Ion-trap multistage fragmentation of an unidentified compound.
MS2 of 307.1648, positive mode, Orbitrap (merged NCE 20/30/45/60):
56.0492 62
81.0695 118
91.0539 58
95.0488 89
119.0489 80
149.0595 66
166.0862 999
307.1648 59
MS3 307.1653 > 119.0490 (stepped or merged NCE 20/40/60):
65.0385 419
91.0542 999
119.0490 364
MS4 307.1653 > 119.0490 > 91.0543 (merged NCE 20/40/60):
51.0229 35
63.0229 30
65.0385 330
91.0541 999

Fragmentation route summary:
C16H23N2O4+ -(C8H16N2O3)-> C8H7O+ -(CO)-> C7H7+
Q: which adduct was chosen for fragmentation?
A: [M+H]+
Q: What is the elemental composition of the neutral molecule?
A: C16H22N2O4
Q: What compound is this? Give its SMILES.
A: O=C(NCC1COc2ccccc2O1)NC1CCC(O)CC1
